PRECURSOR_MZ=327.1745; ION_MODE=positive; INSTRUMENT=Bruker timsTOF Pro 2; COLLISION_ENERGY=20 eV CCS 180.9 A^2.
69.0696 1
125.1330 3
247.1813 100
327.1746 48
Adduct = [M+H]+
Candidate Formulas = C16H24ClFN4 (-0.4 ppm), C16H23F5O (+1.0 ppm), C16H26N2O3S (+2.5 ppm), C14H23FN6S (-5.1 ppm), C12H26N2O8 (-5.2 ppm); 38 CHNOPSFCl formulas within 10 ppm
Formula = C16H26N2O3S
Precursor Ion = C16H27N2O3S+
Smiles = CC(C)C1CCC(c2nc(C3(S(C)(=O)=O)CCC3)no2)CC1
